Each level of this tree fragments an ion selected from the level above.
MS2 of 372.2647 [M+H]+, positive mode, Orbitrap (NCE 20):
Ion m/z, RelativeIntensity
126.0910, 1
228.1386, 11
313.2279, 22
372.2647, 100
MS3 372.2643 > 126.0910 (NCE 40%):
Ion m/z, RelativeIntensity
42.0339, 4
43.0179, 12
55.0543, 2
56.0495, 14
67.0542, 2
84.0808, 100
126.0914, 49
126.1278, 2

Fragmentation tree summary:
C22H34N3O2+ -(C15H22N2O)-> C7H12NO+
Provide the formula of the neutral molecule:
C22H33N3O2
SMILES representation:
CC(=O)NC(CC(=O)N1CCCC1CN1CCCCC1)c1ccc(C)cc1
